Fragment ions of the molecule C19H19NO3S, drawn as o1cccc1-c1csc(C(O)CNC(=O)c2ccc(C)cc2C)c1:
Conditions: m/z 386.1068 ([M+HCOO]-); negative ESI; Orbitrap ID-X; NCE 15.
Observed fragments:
190.0864(100.0) <C11H12NO2->; 44.9977(87.9); 340.1004(63.6) <C19H18NO3S->
